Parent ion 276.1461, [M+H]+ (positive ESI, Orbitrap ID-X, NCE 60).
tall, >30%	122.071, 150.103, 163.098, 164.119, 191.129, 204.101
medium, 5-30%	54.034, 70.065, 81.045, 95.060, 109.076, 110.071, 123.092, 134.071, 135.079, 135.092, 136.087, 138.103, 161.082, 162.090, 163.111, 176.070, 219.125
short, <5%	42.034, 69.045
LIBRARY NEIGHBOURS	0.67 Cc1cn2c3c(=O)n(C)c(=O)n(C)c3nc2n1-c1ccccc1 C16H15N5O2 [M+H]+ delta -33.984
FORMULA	C13H17N5O2
RDBE	8
CLASS	Purines and purine derivatives
SMILES	CCn1c(C)c(C)n2c3c(=O)n(C)c(=O)n(C)c3nc12
